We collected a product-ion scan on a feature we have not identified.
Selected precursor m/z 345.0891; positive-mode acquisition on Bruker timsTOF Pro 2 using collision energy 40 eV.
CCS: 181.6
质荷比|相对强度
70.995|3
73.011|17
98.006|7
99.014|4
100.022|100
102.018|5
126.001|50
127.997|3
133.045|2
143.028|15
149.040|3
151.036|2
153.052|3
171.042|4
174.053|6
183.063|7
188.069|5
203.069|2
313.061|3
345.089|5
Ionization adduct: [M+H]+
Elemental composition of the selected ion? C15H16F3N2O2S+
Give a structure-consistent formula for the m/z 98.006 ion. C4H4NS+
Formula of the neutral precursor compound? C15H15F3N2O2S
What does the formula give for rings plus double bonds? 8
Suggested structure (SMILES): COCC(NC(=O)c1scnc1C)c1cccc(C(F)(F)F)c1
